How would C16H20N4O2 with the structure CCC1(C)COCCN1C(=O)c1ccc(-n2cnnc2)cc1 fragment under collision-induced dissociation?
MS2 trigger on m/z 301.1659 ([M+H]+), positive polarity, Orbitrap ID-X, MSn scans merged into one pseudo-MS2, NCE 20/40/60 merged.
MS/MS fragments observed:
big peaks, > 30 %	145.063 [C8H7N3+], 301.166 [C16H21N4O2+], 231.088 [C11H11N4O2+], 76.031 [C6H4+], 213.077 [C11H9N4O+]
mid-size peaks, 5–30 %	50.015 [C4H2+], 91.042 [C6H5N+], 159.079
